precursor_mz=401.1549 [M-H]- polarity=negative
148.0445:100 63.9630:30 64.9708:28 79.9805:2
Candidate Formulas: C23H28Cl2N2 (-1.9 ppm), C21H26N2O4S (+2.1 ppm), C17H32ClFO5S (-5.3 ppm), C21H27ClN4S (-5.8 ppm); 132 CHNOPSFCl formulas within 10 ppm
Formula: C21H26N2O4S
Smiles: c1(COC)cccc(CNC(=O)c2cccc(S(=O)(=O)NC3CCCC3)c2)c1
Name: 3-(cyclopentylsulfamoyl)-N-{[3-(methoxymethyl)phenyl]methyl}benzamide
Instrument: Bruker timsTOF Pro 2
Collision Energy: 60 eV
Ccs: 200.5
